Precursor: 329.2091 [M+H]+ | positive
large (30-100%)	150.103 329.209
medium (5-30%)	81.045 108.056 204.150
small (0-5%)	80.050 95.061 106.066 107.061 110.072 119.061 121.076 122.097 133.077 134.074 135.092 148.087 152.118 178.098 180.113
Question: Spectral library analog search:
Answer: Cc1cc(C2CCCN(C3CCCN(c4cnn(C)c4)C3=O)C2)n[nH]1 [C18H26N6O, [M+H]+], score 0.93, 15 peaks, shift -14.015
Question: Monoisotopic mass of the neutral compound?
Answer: 328.2012
Question: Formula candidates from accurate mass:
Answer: C17H24N6O (+2.0 ppm), C12H30FN4O3P (-6.5 ppm), C10H29N6O4P (+9.2 ppm); 25 CHNOPSFCl formulas within 10 ppm
Question: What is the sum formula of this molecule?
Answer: C17H24N6O
Question: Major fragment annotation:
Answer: 204.150 C12H18N3+, 150.103 C8H12N3+, 133.077 C8H9N2+, 108.056 C5H6N3+, 81.045 C4H5N2+
Question: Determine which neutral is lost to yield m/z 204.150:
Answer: C5H7N3O
Question: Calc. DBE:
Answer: 9
Question: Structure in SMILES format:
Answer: C1CC(N2CCCC(c3ccn[nH]3)C2)C(=O)N(c2cnn(C)c2)C1
Question: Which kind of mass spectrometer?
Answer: Bruker timsTOF Pro 2
Question: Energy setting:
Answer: 20/40/60 eV combined
Question: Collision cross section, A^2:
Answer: 180.0
